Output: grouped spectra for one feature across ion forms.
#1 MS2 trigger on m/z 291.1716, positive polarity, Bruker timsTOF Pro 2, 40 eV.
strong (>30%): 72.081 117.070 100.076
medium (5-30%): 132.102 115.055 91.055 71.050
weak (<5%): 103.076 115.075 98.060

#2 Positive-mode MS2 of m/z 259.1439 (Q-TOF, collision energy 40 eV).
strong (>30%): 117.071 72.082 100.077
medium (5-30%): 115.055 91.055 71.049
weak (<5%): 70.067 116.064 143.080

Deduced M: 290.1643 from 291.1716 as [M+H]+, 290.1628 from 259.1439 as [M+H-CH3OH]+.
1. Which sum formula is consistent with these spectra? C16H22N2O3
2. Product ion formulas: from the [M+H]+ precursor, 132.102 C6H14NO2+, 117.070 C9H9+, 115.055 C9H7+, 100.076 C5H10NO+, 72.081 C4H10N+
3. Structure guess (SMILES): N(CC(C)(C)C(=O)OC)C(=O)NC1Cc2ccccc2C1
